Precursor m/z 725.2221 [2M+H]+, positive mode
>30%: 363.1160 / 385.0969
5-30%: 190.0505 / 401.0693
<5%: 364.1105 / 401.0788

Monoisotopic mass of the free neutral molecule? 362.1078
Elemental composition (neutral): C18H16F2N2O4
Resolved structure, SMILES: O=C(Nc1ccccc1OCC(F)F)c1cccc(N2CCOC2=O)c1
Instrument: Bruker timsTOF Pro 2
CE: stepped 20/40/60 eV
Collision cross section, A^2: 248.3
